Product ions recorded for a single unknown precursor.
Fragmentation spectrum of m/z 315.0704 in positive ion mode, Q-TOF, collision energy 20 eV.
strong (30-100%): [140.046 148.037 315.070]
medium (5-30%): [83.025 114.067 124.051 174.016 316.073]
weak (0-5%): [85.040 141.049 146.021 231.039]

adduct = [M+H]+
fragments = 231.039 C9H6F3N2O2+; 174.016 C7H3F3NO+; 148.037 C6H5F3N+; 146.021 C6H3F3N+; 140.046 C5H6N3O2+; 124.051 C5H6N3O+; 114.067 C4H8N3O+; 85.040 C3H5N2O+
formula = C12H9F3N4O3
rdbe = 9
smiles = n1oc(CNC(=O)C(=O)Nc2cc(F)c(F)cc2F)nc1C
name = N-[(3-methyl-1,2,4-oxadiazol-5-yl)methyl]-N'-(2,4,5-trifluorophenyl)ethanediamide
